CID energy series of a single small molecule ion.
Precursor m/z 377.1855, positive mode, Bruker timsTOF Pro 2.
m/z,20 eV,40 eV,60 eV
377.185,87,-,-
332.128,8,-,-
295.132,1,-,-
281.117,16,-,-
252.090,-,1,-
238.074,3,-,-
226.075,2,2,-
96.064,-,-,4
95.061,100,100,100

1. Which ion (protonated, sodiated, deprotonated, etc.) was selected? [M+H]+
2. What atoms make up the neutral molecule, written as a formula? C18H25ClN6O
3. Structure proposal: CN(C)C(=O)c1cnc(N2CCCN(Cc3cnn(C)c3)CC2)c(Cl)c1
